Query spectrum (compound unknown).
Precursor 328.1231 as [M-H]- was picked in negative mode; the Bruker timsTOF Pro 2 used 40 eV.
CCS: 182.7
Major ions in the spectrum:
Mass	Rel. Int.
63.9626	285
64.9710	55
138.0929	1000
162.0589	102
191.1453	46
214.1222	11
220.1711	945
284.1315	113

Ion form [M-H]-; neutral M computed as 328.1231 + 1.0073 = 329.1304.
Against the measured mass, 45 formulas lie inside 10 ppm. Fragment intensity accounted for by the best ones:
C12H24FNO6S -1.4 ppm, 100%
C15H23NO5S +2.1 ppm, 100%
C13H25F2NO2S2 +2.7 ppm, 100%
C9H24N5O4PS +5.2 ppm, 100%
Rather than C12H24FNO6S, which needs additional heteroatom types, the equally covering C15H23NO5S is selected (+2.1 ppm, RDBE 5).
Fragment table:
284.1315 C14H22NO3S-, loss of carbon dioxide (CO2)
220.1711 C14H22NO-, loss of CO4S
162.0589 C6H12NO2S-, loss of C9H10O3
138.0929 C8H12NO-, loss of C7H10O4S
63.9626 O2S-, loss of C15H22NO3
Product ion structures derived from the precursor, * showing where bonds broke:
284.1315 *C1(C(=O)NCC2CCS(=O)(=O)CC2)CC2(CCC2)C1
162.0589 *NCC1CCS(=O)(=O)CC1
138.0929 *NC(=O)C1(*)CC2(CCC2)C1
Identified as O=C(O)C1(C(=O)NCC2CCS(=O)(=O)CC2)CC2(CCC2)C1 (molecular formula C15H23NO5S).
